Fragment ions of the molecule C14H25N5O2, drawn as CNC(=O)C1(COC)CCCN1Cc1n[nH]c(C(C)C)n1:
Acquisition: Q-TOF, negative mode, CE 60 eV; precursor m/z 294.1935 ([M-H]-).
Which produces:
{"ions": {"80.051": 23,"108.057": 13,"112.075": 14,"123.079": 100,"135.066": 19}}
